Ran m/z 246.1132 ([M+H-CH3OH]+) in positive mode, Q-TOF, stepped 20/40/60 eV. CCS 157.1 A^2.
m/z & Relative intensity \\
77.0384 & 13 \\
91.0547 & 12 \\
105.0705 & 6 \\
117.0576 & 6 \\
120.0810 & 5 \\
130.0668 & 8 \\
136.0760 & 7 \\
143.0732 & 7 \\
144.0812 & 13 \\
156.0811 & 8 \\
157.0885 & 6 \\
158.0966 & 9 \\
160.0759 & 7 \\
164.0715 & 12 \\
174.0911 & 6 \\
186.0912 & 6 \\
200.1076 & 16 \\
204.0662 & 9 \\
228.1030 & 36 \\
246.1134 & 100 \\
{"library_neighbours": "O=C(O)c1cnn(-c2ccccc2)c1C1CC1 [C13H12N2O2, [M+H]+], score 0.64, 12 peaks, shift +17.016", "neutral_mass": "277.1314", "formula": "C15H19NO4", "precursor_ion": "C14H16NO3+", "neutral_losses": "H2O (water) to 228.1030, CH2O2 (formic acid (or H2O + CO)) to 200.1076", "smiles": "N(C(=O)C1(OC)CCC1)c1cc(C(=O)O)c(C)cc1C"}
